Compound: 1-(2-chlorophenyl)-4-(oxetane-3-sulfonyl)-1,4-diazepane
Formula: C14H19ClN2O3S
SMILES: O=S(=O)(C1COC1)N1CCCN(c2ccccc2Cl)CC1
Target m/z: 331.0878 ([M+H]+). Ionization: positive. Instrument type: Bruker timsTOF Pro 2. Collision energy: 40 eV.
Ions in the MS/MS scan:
m/z | RA | Ion
138.0111 | 0.17 | C7H5ClN+
140.0265 | 0.09 | C7H7ClN+
144.0818 | 0.10 | C10H10N+
145.0787 | 0.10 | C6H13N2S+
146.0967 | 0.18 | C10H12N+
147.0927 | 0.21 | 
154.0421 | 0.22 | C8H9ClN+
166.0422 | 0.21 | C9H9ClN+
168.0579 | 1.00 | C9H11ClN+
175.1234 | 0.44 | C11H15N2+
180.0580 | 0.15 | C10H11ClN+
